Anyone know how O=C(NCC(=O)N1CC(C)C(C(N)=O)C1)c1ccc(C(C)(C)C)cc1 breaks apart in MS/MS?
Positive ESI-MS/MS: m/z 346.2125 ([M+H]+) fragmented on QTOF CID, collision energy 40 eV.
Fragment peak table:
84.0820(4%) = C5H10N+; 100.0763(3%) = C5H10NO+; 105.0706(2%); 112.0765(23%) = C6H10NO+; 129.1030(20%) = C6H13N2O+; 133.1024(2%) = C10H13+; 146.0731(5%); 161.0965(100%) = C11H13O+
Ion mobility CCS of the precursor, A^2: 194.2
